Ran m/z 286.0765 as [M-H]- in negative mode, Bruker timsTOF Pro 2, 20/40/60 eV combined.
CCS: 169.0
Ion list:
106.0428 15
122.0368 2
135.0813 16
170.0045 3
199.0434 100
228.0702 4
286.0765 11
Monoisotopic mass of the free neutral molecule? 287.0827. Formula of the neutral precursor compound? C12H17NO5S. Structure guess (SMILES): CCOc1ccc(S(=O)(=O)N(C)CC(=O)O)c(C)c1.
